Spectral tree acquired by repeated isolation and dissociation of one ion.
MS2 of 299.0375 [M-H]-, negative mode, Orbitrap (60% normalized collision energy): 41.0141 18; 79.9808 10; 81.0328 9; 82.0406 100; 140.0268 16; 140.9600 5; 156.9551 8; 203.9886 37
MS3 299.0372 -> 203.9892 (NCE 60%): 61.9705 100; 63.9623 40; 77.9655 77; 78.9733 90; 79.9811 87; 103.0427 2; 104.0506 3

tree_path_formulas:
C11H12ClN4O2S- -(C4H5N3)-> C7H7ClNO2S-
formula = C11H13ClN4O2S
smiles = Cc1ccc(Cl)cc1S(=O)(=O)NCCc1ncn[nH]1
